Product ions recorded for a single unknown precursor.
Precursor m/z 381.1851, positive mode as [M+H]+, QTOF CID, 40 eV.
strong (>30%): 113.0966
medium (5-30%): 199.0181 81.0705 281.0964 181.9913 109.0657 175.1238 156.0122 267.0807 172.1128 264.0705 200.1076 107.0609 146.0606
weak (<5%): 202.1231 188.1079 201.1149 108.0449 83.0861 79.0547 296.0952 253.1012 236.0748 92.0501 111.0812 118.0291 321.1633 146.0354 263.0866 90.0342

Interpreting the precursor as [M+H]+ gives M = 381.1851 - 1.0073, i.e. 380.1778 Da.
78 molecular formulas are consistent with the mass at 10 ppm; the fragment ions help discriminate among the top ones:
C19H26ClFN4O -0.2 ppm, 85%
C17H22F2N6O2 +1.6 ppm, 87%
C19H28N2O4S +2.2 ppm, 100%
C22H25ClN4 +2.8 ppm, 86%
C20H21FN6O +4.6 ppm, 86%
m/z 181.9913 fits C19H28N2O4S (as C7H4NO3S+) and rules out C17H22F2N6O2.
best_formula=C19H28N2O4S ppm_error=+2.2 rdbe=7
Main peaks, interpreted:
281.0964 C13H17N2O3S+, loss of C6H12O
267.0807 C12H15N2O3S+, loss of C7H14O
264.0705 C13H14NO3S+, loss of C6H15NO
181.9913 C7H4NO3S+, loss of C12H25NO
172.1128 C12H14N+, loss of C7H15NO4S
156.0122 C6H6NO2S+, loss of C13H23NO2
113.0966 C7H13O+, loss of C12H16N2O3S
109.0657 C7H9O+, loss of C12H20N2O3S
81.0705 C6H9+, loss of C13H20N2O4S
Fragments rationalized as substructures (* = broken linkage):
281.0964 *NS(=O)(=O)c1ccc(NC(=O)C2(*)CCCCC2)cc1
267.0807 *C(=O)Nc1ccc(S(=O)(=O)NC2CCCC2)cc1
264.0705 *C1(C(=O)Nc2ccc(S(*)(=O)=O)cc2)CCCCC1
181.9913 *C(=O)Nc1ccc(S(*)(=O)=O)cc1
All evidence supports C19H28N2O4S with the connectivity COC1(C(=O)Nc2ccc(S(=O)(=O)NC3CCCC3)cc2)CCCCC1.
